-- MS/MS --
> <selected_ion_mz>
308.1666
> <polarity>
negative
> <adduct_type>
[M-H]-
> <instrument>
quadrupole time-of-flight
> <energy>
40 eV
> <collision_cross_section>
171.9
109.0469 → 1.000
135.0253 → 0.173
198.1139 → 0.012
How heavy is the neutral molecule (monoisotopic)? 309.1740
Candidate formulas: C14H29Cl2N3 (+0.1 ppm), C17H24FNO3 (-0.5 ppm), C14H25F2NO4 (-4.2 ppm), C15H21F2N5 (-8.5 ppm); 20 CHNOPSFCl formulas within 10 ppm
Give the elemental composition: C17H24FNO3
Annotated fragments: 135.0253 C8H4FO-, 109.0469 C7H6F-
Resolved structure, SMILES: CC1(C)C(OCC)CC1(O)CNC(=O)Cc1cccc(F)c1
Identify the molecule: N-[(3-ethoxy-1-hydroxy-2,2-dimethylcyclobutyl)methyl]-2-(3-fluorophenyl)acetamide
